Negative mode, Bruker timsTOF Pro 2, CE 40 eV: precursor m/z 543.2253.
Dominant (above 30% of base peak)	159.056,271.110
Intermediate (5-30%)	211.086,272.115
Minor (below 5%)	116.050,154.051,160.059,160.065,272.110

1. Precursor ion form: [2M-H]-
2. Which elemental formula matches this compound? C15H16N2O3
3. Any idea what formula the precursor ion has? C30H31N4O6-
4. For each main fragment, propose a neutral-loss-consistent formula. 271.110 C15H15N2O3-; 211.086 C13H11N2O-; 159.056 C9H7N2O-
5. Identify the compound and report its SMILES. N#CCc1ccc(C(=O)NC(CC(=O)O)C2CC2)cc1
6. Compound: 3-{[4-(cyanomethyl)phenyl]formamido}-3-cyclopropylpropanoic acid
